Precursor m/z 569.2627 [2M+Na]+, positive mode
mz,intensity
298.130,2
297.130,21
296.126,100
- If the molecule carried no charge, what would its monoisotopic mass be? 273.1365
- Formula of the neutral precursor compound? C16H19NO3
- Instrument: Bruker timsTOF Pro 2
- Which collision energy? 20 eV
- CCS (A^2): 232.0
